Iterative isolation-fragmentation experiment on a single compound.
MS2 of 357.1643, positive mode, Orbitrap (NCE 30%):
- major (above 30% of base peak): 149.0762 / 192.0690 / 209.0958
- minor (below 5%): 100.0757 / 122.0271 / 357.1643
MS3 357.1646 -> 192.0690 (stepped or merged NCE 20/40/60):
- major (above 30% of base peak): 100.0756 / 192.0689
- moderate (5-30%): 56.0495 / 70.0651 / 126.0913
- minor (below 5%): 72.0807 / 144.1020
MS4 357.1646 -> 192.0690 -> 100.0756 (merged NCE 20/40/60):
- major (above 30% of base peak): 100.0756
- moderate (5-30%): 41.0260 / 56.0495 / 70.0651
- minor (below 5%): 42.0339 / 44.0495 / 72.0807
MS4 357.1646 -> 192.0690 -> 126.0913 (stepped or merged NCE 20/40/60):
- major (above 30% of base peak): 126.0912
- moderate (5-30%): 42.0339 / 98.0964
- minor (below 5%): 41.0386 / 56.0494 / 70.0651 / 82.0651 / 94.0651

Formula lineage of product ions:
C17H26FN2O3S+ -(C10H12FN)-> C7H14NO3S+ -(C2H4O2S)-> C5H10NO+
C17H26FN2O3S+ -(C10H12FN)-> C7H14NO3S+ -(H2O2S)-> C7H12NO+
{"adduct": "[M+H]+", "formula": "C17H25FN2O3S", "smiles": "O=S(=O)(CCCN1CCOCC1)NC1CCCc2ccc(F)cc21"}
